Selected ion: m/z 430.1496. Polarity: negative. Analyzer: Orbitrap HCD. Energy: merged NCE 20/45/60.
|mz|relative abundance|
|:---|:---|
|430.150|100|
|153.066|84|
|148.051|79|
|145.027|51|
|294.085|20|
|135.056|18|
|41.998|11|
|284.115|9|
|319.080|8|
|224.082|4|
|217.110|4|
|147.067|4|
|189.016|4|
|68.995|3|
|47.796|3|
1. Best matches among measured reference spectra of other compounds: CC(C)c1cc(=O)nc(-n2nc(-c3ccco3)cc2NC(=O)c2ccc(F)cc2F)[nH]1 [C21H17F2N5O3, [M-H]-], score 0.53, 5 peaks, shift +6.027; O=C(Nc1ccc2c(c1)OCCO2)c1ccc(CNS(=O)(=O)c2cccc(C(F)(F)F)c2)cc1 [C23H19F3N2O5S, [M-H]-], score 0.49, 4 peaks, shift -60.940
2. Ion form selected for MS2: [M-H]-
3. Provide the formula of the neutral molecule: C21H20F3N5O2
4. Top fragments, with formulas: 284.115 C14H14N5O2-; 224.082 C13H10N3O-; 217.110 C11H13N4O-; 148.051 C7H6N3O-; 145.027 C7H4F3-; 135.056 C7H7N2O-; 68.995 CF3-; 41.998 CNO-
5. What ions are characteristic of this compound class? 41.998 = cyanate
6. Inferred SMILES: CC(C)c1cc(=O)nc(-n2nc(C3CC3)cc2NC(=O)c2ccccc2C(F)(F)F)[nH]1
